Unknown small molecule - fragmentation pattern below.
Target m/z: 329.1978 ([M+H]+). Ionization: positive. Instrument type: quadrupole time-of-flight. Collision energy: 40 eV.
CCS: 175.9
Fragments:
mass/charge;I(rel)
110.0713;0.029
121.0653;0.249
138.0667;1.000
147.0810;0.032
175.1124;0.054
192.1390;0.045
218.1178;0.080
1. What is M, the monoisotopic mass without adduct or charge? 328.1899
2. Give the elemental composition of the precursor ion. C18H25N4O2+
3. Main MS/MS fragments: 218.1178 C13H16NO2+, 192.1390 C12H18NO+, 175.1124 C12H15O+, 138.0667 C6H8N3O+, 121.0653 C8H9O+
4. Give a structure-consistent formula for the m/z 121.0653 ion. C8H9O+
5. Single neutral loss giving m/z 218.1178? C5H9N3
6. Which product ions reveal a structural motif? 121.0653 = methoxybenzyl
7. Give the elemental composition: C18H24N4O2
8. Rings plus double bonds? 9
9. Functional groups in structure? methoxy, urea, benzene ring, pyrrolidine, pyrazole
10. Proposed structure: COc1ccc(CC2CCCN2C(=O)Nc2cc(C)nn2C)cc1
